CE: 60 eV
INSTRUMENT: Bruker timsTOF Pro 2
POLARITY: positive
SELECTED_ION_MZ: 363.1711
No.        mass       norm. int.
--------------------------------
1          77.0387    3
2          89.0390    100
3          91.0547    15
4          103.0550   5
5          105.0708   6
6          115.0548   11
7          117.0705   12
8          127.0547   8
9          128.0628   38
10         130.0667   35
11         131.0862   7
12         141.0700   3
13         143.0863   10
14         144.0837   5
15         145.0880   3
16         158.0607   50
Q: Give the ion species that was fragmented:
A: [M+H]+
Q: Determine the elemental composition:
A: C22H22N2O3
Q: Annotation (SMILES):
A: Cn1c(C(=O)N2CCC(C(=O)O)(c3ccccc3)CC2)cc2ccccc21
